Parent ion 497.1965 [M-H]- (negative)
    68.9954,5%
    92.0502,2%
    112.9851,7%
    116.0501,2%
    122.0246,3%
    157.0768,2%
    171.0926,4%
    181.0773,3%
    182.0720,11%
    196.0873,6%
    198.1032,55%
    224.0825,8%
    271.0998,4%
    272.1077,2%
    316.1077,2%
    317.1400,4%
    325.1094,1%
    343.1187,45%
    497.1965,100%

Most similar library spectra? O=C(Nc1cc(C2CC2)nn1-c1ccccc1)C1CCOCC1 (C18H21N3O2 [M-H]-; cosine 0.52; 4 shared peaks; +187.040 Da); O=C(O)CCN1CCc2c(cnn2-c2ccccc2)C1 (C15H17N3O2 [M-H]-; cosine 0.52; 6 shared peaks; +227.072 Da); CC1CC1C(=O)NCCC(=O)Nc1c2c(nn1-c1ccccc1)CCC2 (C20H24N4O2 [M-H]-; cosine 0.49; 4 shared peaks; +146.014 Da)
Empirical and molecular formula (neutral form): C32H26N4O2
Composition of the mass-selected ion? C32H25N4O2-
Chemical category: Benzene and substituted derivatives / Anilides
Compound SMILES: Cc1nc2c([nH]1)CCN(C(=O)c1ccc(NC(=O)c3ccccc3-c3ccccc3)cc1)c1ccccc1-2
Title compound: Conivaptan
Instrument: Orbitrap ID-X
Energy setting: stepped or merged NCE 20/45/60
